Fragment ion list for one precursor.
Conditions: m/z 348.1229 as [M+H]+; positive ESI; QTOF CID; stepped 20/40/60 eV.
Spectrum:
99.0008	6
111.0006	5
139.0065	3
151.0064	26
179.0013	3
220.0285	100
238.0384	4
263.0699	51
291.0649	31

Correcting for [M+H]+, the parent compound comes out at 348.1229 - 1.0073 = 347.1156 Da.
Candidates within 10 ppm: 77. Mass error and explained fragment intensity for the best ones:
C11H15F2N7O4 +0.8 ppm, 100%
C13H21N3O6S +1.5 ppm, 100%
C16H18ClN5O2 +2.1 ppm, 100%
C11H19Cl2N9 +4.5 ppm, 100%
Candidates C16H18ClN5O2 and C11H19Cl2N9 share identical fragment coverage; final call C16H18ClN5O2 (+2.1 ppm, RDBE 10).
Which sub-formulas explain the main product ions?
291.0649 C13H12ClN4O2+, loss of C3H7N
263.0699 C12H12ClN4O+, loss of C4H7NO
220.0285 C10H7ClN3O+, loss of C6H12N2O
111.0006 C6H4Cl+, loss of C10H15N5O2
Pieces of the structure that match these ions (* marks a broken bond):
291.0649 *C(=O)CN(C)C(=O)c1nc(C)n(-c2ccccc2Cl)n1
263.0699 *CN(C)C(=O)c1nc(C)n(-c2ccccc2Cl)n1
220.0285 *C(=O)c1nc(C)n(-c2ccccc2Cl)n1
111.0006 *c1ccccc1Cl
Final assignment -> 2-{1-[1-(2-chlorophenyl)-5-methyl-1H-1,2,4-triazol-3-yl]-N-methylformamido}-N-cyclopropylacetamide, C16H18ClN5O2, c1cccc(Cl)c1-n1nc(C(=O)N(C)CC(=O)NC2CC2)nc1C
